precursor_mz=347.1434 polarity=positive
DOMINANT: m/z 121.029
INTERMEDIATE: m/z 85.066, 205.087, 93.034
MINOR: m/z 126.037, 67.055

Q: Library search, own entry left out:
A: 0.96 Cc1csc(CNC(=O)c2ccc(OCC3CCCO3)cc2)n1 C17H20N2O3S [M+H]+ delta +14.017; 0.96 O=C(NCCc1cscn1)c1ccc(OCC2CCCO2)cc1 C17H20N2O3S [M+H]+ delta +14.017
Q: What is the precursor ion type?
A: [M+H]+
Q: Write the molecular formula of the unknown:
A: C18H22N2O3S
Q: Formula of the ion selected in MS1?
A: C18H23N2O3S+
Q: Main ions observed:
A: 205.087 C12H13O3+, 121.029 C7H5O2+, 93.034 C6H5O+, 85.066 C5H9O+
Q: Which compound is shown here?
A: N-[(5-ethyl-1,3-thiazol-2-yl)methyl]-4-[(oxolan-2-yl)methoxy]benzamide
Q: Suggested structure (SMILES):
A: CCc1cnc(CNC(=O)c2ccc(OCC3CCCO3)cc2)s1
Q: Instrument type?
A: Bruker timsTOF Pro 2
Q: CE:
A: 40 eV
Q: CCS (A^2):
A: 192.9
